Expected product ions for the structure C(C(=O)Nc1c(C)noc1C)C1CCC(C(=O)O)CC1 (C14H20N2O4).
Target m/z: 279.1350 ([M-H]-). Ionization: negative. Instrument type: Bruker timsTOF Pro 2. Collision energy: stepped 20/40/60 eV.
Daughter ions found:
<pre>
pic 95.050 / 0.12 C6H7O-
pic 111.056 / 0.08 C5H7N2O-
pic 123.018 / 0.03 C5H3N2O2-
pic 123.082 / 0.18 C8H11O-
pic 137.035 / 0.02 C6H5N2O2-
pic 138.042 / 0.21 C6H6N2O2-
pic 166.086 / 0.02 C9H12NO2-
pic 167.071 / 0.26 C9H11O3-
pic 167.106 / 0.03
pic 176.110 / 0.02
pic 195.103 / 0.03
pic 220.097 / 0.17 C12H14NO3-
pic 234.113 / 0.03 C13H16NO3-
pic 237.125 / 0.09 C12H17N2O3-
pic 238.109 / 0.13 C12H16NO4-
pic 261.124 / 0.03 C14H17N2O3-
pic 279.134 / 1.00 C14H19N2O4-
</pre>
Collision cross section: 174.9
